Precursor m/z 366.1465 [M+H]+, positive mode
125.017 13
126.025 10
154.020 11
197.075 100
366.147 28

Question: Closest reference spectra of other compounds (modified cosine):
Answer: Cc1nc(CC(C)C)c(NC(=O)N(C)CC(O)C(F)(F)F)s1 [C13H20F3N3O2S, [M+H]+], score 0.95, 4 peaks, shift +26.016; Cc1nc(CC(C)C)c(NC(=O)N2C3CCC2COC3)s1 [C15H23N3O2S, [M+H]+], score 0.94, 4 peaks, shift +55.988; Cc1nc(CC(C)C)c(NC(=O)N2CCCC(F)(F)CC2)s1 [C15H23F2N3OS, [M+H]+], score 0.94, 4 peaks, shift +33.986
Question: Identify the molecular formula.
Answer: C15H22F3N3O2S
Question: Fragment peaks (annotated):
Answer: 125.017 C5H5N2S+
Question: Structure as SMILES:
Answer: Cc1nc(CC(C)C)c(NC(=O)N2CCOC(C(F)(F)F)C2C)s1
Question: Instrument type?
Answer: Bruker timsTOF Pro 2
Question: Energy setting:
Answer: 20/40/60 eV combined
Question: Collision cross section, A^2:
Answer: 183.7
